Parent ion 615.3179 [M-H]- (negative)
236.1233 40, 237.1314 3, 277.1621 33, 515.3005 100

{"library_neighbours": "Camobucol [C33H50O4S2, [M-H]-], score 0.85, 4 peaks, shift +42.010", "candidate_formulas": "C30H44F4N4O5 (+0.6 ppm), C35H52O5S2 (-0.7 ppm), C31H45F5N4OS (+2.8 ppm), C33H49N2O7P (-4.2 ppm); 214 CHNOPSFCl formulas within 5 ppm", "formula": "C35H52O5S2", "fragments": "277.1621 C17H25OS-, 237.1314 C14H21OS-, 236.1233 C14H20OS-", "smiles": "CC(C)(Sc1cc(C(C)(C)C)c(O)c(C(C)(C)C)c1)Sc1cc(C(C)(C)C)c(OC(=O)CCC(=O)O)c(C(C)(C)C)c1", "name": "Succinobucol", "instrument": "Orbitrap ID-X", "collision_energy": "NCE 20%"}
